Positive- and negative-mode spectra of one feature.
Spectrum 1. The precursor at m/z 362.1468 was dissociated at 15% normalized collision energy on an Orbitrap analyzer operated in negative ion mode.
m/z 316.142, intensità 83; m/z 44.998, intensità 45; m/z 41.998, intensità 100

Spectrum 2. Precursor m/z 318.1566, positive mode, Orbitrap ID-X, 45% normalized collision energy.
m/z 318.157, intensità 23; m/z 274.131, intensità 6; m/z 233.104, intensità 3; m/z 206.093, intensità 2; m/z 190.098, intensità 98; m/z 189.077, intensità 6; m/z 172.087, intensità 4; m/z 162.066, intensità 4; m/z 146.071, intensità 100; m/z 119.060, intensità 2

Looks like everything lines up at 317.1486 from 362.1468 as [M+HCOO]-; 317.1493 from 318.1566 as [M+H]+ neutral.
Question: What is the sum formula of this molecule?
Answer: C15H19N5O3
Question: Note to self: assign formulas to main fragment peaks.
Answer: from the [M+H]+ precursor, 274.131 C13H16N5O2+; 233.104 C11H13N4O2+; 189.077 C9H9N4O+
Question: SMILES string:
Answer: CC(C)NC(=O)c1nc(-c2ccnc(N3CCOCC3)c2)no1
Question: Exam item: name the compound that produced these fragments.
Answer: 3-[2-(MORPHOLIN-4-YL)PYRIDIN-4-YL]-N-(PROPAN-2-YL)-1,2,4-OXADIAZOLE-5-CARBOXAMIDE
